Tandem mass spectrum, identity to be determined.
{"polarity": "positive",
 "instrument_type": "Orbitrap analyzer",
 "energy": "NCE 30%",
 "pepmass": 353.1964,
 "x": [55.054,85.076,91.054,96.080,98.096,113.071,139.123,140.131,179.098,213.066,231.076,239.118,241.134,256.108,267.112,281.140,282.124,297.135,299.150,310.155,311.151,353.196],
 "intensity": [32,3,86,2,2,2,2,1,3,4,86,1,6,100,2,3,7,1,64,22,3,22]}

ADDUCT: [M+H]+
PRECURSOR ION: C20H25N4O2+
FRAGMENTS: 310.155 C18H20N3O2+; 299.150 C16H19N4O2+; 256.108 C14H14N3O2+; 91.054 C7H7+; 55.054 C4H7+
FORMULA: C20H24N4O2
RDBE: 11
GROUPS: amide, tertiary amine, benzene ring, piperazine
SMILES: O=C(c1cnc(OCc2ccccc2)cn1)N1CCN(CC2CC2)CC1
